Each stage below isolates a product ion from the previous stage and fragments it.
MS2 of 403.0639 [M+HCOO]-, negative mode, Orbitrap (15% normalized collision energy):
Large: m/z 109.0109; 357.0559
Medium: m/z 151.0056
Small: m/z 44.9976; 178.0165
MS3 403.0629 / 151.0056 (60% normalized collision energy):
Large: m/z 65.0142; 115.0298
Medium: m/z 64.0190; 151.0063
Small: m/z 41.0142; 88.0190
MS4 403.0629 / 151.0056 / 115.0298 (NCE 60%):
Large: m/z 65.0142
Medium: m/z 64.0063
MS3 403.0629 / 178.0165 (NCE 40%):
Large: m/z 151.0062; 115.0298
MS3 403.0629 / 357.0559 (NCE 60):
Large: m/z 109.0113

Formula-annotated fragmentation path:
C18H16ClN4O3S-, minus CH2O2 gives C17H14ClN4OS-
- What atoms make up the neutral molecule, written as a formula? C17H15ClN4OS
- What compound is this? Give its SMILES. O=C(NCCSc1ccccc1)c1cc(-n2cnnc2)ccc1Cl
